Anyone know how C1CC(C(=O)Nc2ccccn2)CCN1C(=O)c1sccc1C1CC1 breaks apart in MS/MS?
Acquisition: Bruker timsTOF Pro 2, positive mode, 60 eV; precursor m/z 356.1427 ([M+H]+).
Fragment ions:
77.0386 18 C6H5+
79.0543 34 C6H7+
97.0110 4 C5H5S+
123.0267 100 C7H7S+
125.0226 6
151.0216 5 C8H7OS+
